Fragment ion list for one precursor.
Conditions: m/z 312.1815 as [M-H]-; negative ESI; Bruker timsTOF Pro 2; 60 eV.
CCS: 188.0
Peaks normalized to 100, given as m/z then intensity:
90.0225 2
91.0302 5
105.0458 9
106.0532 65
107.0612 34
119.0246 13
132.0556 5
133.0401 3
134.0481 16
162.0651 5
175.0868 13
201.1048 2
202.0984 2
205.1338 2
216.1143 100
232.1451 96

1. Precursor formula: C17H22N5O-
2. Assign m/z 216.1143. C12H14N3O-
3. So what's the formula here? C17H23N5O
4. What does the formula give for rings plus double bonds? 9
5. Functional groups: amide, aniline nitrogen, pyridine, piperidine, imidazole
6. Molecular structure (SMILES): c1c[nH]c(CN(C)c2ccc(C(=O)N3CCC(C)CC3)cn2)n1
